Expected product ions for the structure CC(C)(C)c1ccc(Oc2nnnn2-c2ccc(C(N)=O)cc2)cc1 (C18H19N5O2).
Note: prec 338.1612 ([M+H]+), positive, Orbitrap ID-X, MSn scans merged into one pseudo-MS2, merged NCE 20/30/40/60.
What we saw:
LARGE: 211.086, 267.149
MEDIUM: 57.070 [C4H9+], 77.038 [C6H5+], 91.054, 92.049 [C6H6N+], 95.049 [C6H7O+], 105.070 [C8H9+], 109.064, 121.065, 134.047, 135.055, 135.080 [C9H11O+], 145.039, 149.096 [C10H13O+], 161.107, 237.065, 254.092, 295.144, 338.161 [C18H20N5O2+]
